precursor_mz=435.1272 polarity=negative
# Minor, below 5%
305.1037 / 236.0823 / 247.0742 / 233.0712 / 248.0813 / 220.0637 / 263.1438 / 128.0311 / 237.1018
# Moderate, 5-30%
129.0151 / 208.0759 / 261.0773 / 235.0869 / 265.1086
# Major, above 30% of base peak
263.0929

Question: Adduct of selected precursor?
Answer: [M-H]-
Question: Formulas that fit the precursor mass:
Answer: C12H24Cl2F6N6 (+0.2 ppm), C13H25ClN10OS2 (+0.5 ppm), C23H18F2N4O3 (-0.5 ppm), C16H15F3N10O2 (+3.0 ppm), C16H24N2O12 (+3.6 ppm); 126 CHNOPSFCl formulas within 5 ppm
Question: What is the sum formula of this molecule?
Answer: C23H18F2N4O3
Question: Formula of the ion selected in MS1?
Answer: C23H17F2N4O3-
Question: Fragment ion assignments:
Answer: 305.1037 C17H13N4O2-; 265.1086 C15H13N4O-; 263.0929 C15H11N4O-; 261.0773 C15H9N4O-; 235.0869 C15H11N2O-
Question: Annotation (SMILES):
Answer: O=C(COc1ccc(F)c(F)c1)N1CCc2c(nc3cc(-c4ccccc4)[nH]n3c2=O)C1
Question: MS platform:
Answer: Orbitrap ID-X
Question: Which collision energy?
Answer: NCE 60
